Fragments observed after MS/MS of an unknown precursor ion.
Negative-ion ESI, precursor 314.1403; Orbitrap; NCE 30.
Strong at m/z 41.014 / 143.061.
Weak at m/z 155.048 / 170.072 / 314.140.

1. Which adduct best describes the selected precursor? [M-H]-
2. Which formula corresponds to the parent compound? C19H17N5
3. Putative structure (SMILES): CC(N=C(NC#N)Nc1cccc2ncccc12)c1ccccc1
